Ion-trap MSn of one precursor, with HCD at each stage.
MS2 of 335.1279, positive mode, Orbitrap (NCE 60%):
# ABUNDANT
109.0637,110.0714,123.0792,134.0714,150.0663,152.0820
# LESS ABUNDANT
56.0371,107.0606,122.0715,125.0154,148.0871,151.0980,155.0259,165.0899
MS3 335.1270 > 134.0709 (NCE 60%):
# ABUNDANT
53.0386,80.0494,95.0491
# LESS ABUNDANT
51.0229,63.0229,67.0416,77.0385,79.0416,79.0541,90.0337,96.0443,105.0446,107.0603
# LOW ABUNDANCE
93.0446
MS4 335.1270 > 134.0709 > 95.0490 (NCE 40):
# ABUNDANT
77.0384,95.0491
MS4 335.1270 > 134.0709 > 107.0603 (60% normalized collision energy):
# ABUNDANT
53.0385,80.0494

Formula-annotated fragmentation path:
C16H20ClN4O2+ -(C9H12ClNO2)-> C7H8N3+ -(CHN)-> C6H7N2+
1. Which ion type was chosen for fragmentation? [M+H]+
2. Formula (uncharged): C16H19ClN4O2
3. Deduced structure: Clc1ccc(OCC(=O)Nc2cn[nH]c2C2CCNC2)c(C)c1
